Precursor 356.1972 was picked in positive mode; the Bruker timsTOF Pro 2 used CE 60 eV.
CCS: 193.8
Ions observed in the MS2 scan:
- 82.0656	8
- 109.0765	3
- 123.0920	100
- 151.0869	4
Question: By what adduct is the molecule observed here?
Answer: [M+H]+
Question: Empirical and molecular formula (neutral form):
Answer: C20H25N3O3
Question: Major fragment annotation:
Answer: 151.0869 C8H11N2O+, 123.0920 C7H11N2+, 82.0656 C5H8N+
Question: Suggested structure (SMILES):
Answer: Cc1nn(C)c(C)c1CC(=O)N1CCC(C(=O)O)(c2ccccc2)CC1
